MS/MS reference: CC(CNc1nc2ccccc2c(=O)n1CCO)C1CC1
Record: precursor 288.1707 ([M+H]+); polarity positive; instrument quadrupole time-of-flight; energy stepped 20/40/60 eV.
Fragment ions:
Abundant [over 30%]	146.024, 189.066 [C10H9N2O2+]
Less abundant [5 to 30%]	90.034, 218.093 [C11H12N3O2+], 288.171 [C16H22N3O2+]
Low abundance [up to 5%]	145.040 [C8H5N2O+]
CCS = 171.2
